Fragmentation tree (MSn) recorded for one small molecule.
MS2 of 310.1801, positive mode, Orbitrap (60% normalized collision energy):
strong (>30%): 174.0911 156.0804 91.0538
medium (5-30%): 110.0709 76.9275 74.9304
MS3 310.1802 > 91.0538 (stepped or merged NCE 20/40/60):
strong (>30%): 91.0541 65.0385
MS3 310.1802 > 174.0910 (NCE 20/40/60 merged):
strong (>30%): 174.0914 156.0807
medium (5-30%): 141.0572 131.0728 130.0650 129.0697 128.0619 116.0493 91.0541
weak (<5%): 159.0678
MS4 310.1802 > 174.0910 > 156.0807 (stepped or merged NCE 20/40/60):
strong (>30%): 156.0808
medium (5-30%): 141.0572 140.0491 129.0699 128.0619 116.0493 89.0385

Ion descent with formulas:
C20H24NO2+ -(C13H17NO2)-> C7H7+
C20H24NO2+ -(C9H12O)-> C11H12NO+ -(H2O)-> C11H10N+
ADDUCT	[M+H]+
FORMULA	C20H23NO2
SMILES	CCCOc1ccc(C2CC(=O)Nc3cc(C)c(C)cc32)cc1
